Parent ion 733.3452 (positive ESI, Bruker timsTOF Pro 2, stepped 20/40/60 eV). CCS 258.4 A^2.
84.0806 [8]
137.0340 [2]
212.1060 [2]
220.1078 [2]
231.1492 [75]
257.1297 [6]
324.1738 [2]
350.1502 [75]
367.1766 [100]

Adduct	[2M+H]+
Formula	C20H22N4O3
Diagnostic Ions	84.0806 = tetrahydropyridinium (piperidine type)
Rdbe	12
Smiles	COc1ccc2[nH]cc(C3CCN(C(=O)c4cc(C(N)=O)c[nH]4)CC3)c2c1
